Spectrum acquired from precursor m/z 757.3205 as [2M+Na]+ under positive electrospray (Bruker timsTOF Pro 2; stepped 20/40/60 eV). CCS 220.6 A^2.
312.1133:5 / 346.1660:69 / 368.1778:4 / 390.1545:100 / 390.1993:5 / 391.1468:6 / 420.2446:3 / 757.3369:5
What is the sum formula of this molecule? C19H21N5O3. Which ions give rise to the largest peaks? 390.1545 C19H21N5NaO3+.
